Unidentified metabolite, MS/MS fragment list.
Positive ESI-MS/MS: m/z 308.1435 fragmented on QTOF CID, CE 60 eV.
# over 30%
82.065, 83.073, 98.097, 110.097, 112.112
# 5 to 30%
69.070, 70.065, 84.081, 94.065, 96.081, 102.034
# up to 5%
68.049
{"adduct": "[M+H]+", "formula": "C15H21N3O2S", "groups": "tertiary amine, nitrile, sulfonamide, benzene ring, piperidine", "smiles": "c1c(C#N)cccc1S(=O)(=O)N(C)CC1CCN(C)CC1"}
